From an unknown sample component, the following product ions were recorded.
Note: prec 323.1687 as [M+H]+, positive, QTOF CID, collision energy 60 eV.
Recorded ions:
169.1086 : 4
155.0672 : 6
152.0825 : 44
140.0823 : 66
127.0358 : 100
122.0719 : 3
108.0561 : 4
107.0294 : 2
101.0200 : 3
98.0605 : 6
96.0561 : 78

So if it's [M+H]+, the molecule itself is 323.1687 - 1.0073 = 322.1614 Da.
Formula: C16H20F2N4O, +2.8 ppm, RDBE 8 (one of 29 candidates at 10 ppm).
Fragment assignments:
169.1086 C7H13N4O+, loss of C9H8F2
155.0672 C9H9F2+, loss of C7H12N4O
152.0825 C7H10N3O+, loss of C9H11F2N
140.0823 C6H10N3O+, loss of C10H11F2N
108.0561 C5H6N3+, loss of C11H15F2NO
96.0561 C4H6N3+, loss of C12H15F2NO
Correct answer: CC(C)(NCc1nnc2n1CCOCC2)c1ccc(F)c(F)c1 with formula C16H20F2N4O
Isomers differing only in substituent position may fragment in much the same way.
